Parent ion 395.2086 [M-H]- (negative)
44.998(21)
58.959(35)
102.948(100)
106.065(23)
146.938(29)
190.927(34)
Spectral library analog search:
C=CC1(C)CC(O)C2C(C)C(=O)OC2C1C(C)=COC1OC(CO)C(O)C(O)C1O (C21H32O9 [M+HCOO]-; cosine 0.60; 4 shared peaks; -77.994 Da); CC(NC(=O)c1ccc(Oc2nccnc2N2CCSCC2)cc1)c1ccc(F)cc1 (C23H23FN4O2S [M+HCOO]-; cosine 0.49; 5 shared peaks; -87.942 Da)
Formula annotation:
C22H28N4O3
Key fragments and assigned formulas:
44.998 CHO2-
Give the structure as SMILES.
Cc1ccc(NC(=O)NCC(c2ccc3c(c2)OCO3)N2CCN(C)CC2)cc1
Instrument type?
Orbitrap ID-X, MSn scans merged into one pseudo-MS2
Collision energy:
stepped or merged NCE 15/20/40/60
